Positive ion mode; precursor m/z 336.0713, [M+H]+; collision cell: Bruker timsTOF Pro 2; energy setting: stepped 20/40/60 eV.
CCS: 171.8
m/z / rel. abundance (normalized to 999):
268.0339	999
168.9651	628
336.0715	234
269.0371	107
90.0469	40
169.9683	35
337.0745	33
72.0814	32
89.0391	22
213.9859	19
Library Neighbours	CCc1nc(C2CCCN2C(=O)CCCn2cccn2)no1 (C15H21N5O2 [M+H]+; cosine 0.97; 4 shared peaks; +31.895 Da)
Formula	C15H18BrN3O
Fragments	268.0339 C12H15BrNO+; 168.9651 C7H6Br+; 90.0469 C7H6+
Smiles	CC(CNC(=O)Cc1ccc(Br)cc1)Cn1ccnc1
